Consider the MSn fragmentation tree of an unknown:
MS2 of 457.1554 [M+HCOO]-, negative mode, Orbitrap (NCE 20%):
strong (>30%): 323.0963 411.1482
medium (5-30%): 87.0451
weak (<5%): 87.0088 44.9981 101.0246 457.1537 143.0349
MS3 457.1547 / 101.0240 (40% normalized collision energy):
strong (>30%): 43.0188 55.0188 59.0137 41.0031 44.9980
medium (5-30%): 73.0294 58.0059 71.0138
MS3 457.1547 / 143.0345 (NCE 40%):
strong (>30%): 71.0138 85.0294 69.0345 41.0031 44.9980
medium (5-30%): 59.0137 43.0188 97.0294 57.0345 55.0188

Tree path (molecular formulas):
C17H29O14-, minus C13H24O11 gives C4H5O3-
C17H29O14-, minus C11H22O10 gives C6H7O4-
Q: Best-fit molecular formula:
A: C16H28O12
Q: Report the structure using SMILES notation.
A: CC(C)C(=O)OCC1OC(OC2OC(CO)C(O)C(O)C2O)C(O)C(O)C1O
